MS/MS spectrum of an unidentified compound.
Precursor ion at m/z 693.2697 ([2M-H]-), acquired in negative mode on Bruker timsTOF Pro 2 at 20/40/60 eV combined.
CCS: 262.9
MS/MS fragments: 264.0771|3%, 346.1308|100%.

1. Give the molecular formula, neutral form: C19H17N5O2
2. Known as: 3-methyl-N-[1-(pyridine-3-carbonyl)-2,3-dihydro-1H-indol-5-yl]-1H-pyrazole-5-carboxamide
3. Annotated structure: n1cccc(C(=O)N2CCc3cc(NC(=O)c4cc(C)n[nH]4)ccc32)c1
